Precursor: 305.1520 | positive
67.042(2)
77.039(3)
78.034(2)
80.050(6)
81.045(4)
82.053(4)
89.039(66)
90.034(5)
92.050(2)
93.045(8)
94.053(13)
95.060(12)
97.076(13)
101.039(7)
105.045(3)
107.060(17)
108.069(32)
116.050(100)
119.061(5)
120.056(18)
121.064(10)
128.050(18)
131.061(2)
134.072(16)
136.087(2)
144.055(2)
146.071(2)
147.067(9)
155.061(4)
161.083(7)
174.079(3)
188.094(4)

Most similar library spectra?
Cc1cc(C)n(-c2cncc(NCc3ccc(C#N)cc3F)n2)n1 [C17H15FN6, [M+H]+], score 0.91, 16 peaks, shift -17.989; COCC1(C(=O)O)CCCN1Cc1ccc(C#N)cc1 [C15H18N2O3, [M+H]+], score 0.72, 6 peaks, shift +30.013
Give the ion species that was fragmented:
[M+H]+
Possible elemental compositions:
C17H16N6 (+3.5 ppm), C13H21F5O2 (-4.8 ppm), C9H23F2N4O3P (-9.4 ppm); 31 CHNOPSFCl formulas within 10 ppm
Formula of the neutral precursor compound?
C17H16N6
Formula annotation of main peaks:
116.050 C8H6N+, 97.076 C5H9N2+, 95.060 C5H7N2+, 94.053 C5H6N2+, 89.039 C7H5+
Structure, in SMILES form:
c1cc(CNc2cncc(-n3nc(C)cc3C)n2)ccc1C#N
Which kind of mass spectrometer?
Bruker timsTOF Pro 2
Which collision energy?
60 eV
CCS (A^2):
184.1
